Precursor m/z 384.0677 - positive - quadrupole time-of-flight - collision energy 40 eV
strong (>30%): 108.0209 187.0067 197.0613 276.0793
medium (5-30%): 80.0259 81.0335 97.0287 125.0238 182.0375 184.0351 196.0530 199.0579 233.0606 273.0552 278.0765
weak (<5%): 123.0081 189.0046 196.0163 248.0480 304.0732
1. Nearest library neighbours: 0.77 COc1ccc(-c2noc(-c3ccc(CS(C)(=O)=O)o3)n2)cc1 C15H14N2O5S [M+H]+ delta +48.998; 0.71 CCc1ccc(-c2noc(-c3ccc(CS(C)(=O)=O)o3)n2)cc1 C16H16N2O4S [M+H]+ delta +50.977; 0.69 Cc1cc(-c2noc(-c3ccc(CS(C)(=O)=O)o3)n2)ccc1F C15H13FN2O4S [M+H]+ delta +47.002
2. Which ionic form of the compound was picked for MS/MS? [M+H]+
3. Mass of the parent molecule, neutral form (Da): 383.0594
4. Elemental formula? C17H18ClNO5S
5. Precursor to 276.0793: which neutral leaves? C2H4O3S
6. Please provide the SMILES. COc1ccc(Cl)c2c1N(C(=O)c1ccc(CS(C)(=O)=O)o1)CCC2
7. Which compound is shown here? 5-chloro-1-[5-(methanesulfonylmethyl)furan-2-carbonyl]-8-methoxy-1,2,3,4-tetrahydroquinoline
